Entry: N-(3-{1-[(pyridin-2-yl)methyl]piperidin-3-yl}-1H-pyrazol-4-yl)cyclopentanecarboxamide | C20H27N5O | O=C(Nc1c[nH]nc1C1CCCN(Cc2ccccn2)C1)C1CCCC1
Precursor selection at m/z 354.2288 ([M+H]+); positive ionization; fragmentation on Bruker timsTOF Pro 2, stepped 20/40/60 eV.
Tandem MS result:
        mass       I(rel)
=========================
      69.070           30
      92.050           39
     121.076           41
     133.077           22
     136.087           32
     150.103           59
     161.108           92
     162.105           34
     179.129           66
     246.160           24
     258.172          123
     275.187          100
     354.230          999
